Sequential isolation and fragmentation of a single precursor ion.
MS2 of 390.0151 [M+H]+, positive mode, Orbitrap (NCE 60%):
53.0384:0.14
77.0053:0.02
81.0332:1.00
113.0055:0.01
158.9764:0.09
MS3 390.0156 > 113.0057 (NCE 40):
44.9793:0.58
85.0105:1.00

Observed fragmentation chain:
C16H18Cl2NO2S2+ -(C11H13Cl2NOS)-> C5H5OS+
FORMULA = C16H17Cl2NO2S2
CLASS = Halobenzenes
SMILES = Clc1cccc(Cl)c1CSCC(=O)NCCSCc1ccco1
NAME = 2-[(2,6-dichlorobenzyl)sulfanyl]-N-{2-[(2-furylmethyl)sulfanyl]ethyl}acetamide
